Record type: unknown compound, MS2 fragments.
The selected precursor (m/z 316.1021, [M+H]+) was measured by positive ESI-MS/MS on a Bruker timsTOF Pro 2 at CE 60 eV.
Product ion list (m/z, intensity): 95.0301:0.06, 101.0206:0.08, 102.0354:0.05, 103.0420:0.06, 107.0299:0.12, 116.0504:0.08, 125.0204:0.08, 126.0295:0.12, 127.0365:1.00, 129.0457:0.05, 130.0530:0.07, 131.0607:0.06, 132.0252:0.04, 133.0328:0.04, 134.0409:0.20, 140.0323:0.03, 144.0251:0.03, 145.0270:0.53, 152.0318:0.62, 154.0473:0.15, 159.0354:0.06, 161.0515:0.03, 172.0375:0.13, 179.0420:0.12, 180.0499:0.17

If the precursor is [M+H]+, then M = 316.1021 - 1.0073 = 315.0948 Da.
Formula: C12H12F3N5O2, +1.6 ppm, RDBE 8 (one of 46 candidates at 10 ppm).
Major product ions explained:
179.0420 C9H5F2N2+, loss of C3H8FN3O2
145.0270 C7H4F3+, loss of C5H9N5O2
Pieces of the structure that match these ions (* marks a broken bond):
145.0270 *c1ccccc1C(F)(F)F
The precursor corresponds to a C12H12F3N5O2 species with structure CCONC(=O)Nc1cn(-c2ccccc2C(F)(F)F)nn1.
